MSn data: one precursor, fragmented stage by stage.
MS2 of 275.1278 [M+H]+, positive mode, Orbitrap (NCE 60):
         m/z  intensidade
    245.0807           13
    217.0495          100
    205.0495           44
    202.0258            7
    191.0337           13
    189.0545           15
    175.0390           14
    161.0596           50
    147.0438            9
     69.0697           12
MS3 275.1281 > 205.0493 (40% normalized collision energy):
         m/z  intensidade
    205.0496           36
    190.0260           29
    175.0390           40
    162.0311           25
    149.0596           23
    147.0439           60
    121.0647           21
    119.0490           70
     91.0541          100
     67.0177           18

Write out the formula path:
C16H19O4+ -(C5H10)-> C11H9O4+
Formula: C16H18O4
Class: Phenylpropanoids and polyketides > Coumarins and derivatives
Np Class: Shikimates and Phenylpropanoids > Coumarins > Simple coumarins
Smiles: COc1cc2oc(=O)ccc2c(OC)c1CC=C(C)C
Name: Toddaculin
Reported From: Toddalia asiatica
